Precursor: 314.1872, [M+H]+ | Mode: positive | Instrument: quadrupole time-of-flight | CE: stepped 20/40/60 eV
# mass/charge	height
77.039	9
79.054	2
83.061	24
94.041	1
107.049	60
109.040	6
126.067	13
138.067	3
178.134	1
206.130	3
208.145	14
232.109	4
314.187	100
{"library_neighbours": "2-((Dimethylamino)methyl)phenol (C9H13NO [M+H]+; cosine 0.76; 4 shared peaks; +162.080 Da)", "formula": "C18H23N3O2", "rdbe": "9", "smiles": "c1(CN(C(=O)c2ccnn2C)C2CCCCC2)ccc(O)cc1"}
